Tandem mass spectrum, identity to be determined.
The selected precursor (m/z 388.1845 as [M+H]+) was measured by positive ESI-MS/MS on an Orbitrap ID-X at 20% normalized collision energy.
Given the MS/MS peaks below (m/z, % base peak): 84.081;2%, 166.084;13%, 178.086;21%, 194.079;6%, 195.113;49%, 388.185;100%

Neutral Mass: 387.1770
Precursor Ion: C18H25F3N3O3+
Fragments: 195.113 C10H15N2O2+; 194.079 C8H11F3NO+; 178.086 C10H12NO2+; 166.084 C7H11F3N+
Diagnostic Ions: 84.081 = tetrahydropyridinium (piperidine type)
Formula: C18H24F3N3O3
Rdbe: 7
Groups: amide, tertiary amine, piperidine, furan, trifluoromethyl
Smiles: C(=O)(c1ccco1)N1CCC(NC(=O)C2CCCN(CC(F)(F)F)C2)CC1
